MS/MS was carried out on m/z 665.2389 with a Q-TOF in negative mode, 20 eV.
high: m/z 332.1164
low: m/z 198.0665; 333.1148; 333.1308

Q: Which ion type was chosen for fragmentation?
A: [2M-H]-
Q: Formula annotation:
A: C18H15N5O2
Q: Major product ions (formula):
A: 332.1164 C18H14N5O2-
Q: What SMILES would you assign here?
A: Cc1cnc(-c2cccc(NC(=O)c3cc(-c4ccco4)[nH]n3)c2)[nH]1
